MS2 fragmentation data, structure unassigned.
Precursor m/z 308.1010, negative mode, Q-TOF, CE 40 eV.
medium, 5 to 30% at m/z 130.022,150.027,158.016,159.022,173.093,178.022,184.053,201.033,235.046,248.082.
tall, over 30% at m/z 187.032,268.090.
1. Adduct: [M-H]-
2. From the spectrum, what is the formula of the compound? C15H14F3N3O
3. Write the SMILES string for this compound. O=C(c1c[nH]nc1-c1c(F)cccc1F)N1CCCC1CF
